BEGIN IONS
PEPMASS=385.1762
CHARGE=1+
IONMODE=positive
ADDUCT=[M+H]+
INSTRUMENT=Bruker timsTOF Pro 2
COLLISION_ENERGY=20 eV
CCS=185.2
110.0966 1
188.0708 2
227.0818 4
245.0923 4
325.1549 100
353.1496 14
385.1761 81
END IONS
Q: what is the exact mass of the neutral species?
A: 384.1685
Q: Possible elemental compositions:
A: C21H30ClFOS (-0.2 ppm), C21H24N2O5 (+1.0 ppm), C18H34Cl2O2S (+8.5 ppm), C15H27F6O2P (+9.5 ppm); 95 CHNOPSFCl formulas within 10 ppm
Q: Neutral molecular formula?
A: C21H24N2O5
Q: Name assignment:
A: methyl 1-{2-[4-(pyridin-2-yloxy)phenoxy]acetamido}cyclohexane-1-carboxylate
Q: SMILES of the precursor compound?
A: c1cc(OCC(=O)NC2(C(=O)OC)CCCCC2)ccc1Oc1ccccn1
